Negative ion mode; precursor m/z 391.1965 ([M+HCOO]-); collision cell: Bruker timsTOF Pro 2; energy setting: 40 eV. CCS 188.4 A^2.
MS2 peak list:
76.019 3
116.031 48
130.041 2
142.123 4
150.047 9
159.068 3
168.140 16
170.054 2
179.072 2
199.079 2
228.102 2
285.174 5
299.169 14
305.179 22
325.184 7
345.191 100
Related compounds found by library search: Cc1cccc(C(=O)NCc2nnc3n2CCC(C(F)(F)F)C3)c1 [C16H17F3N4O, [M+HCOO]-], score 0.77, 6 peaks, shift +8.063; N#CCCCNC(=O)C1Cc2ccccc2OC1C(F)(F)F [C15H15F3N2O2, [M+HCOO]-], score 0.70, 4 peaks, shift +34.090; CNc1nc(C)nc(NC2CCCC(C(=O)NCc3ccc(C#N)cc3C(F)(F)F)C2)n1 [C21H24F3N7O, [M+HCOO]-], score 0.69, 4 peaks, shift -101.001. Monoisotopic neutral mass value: 346.1980. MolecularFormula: C16H25F3N4O. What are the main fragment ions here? 345.191 C16H24F3N4O-; 325.184 C16H23F2N4O-; 150.047 C7H5FN3-; 142.123 C8H16NO-. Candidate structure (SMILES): FC(F)(F)C1CCn2c(CNC(=O)C(CC)CCCC)nnc2C1.
